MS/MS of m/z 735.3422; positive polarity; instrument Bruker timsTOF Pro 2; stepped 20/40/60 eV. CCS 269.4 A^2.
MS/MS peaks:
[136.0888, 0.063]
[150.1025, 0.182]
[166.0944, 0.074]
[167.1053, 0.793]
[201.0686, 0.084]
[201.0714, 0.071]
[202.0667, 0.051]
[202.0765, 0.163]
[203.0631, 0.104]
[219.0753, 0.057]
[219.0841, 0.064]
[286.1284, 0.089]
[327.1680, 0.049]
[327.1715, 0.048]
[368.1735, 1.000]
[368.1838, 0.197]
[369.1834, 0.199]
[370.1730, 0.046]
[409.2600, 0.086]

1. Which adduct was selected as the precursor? [2M+H]+
2. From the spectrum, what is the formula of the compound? C16H25N5O3S
3. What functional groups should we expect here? sulfonamide; morpholine; pyrazole
4. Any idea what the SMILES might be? CCc1nn(C)c(CC)c1S(=O)(=O)N1CCOC(c2cnn(C)c2)C1
